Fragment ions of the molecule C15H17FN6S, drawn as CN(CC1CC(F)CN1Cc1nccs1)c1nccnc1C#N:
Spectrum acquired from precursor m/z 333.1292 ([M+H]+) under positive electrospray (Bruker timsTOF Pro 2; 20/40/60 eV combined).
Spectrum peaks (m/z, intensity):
+++ (> 30 %) | 199.0710 [C9H12FN2S+]
++ (5–30 %) | 94.0660 [C6H8N+] 98.0068 [C4H4NS+] 112.0225 [C5H6NS+] 114.0724 [C6H9FN+] 116.0881 [C6H11FN+] 147.0674 [C7H7N4+] 161.0834 [C8H9N4+] 248.1313 [C12H15FN5+] 333.1294 [C15H18FN6S+]
+ (≤ 5 %) | 80.0506 [C5H6N+] 86.0069 [C3H4NS+] 102.0725 [C5H9FN+] 179.0643 [C9H11N2S+] 183.0676 [C10H7N4+] 228.1249 [C12H14N5+]
CCS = 170.3
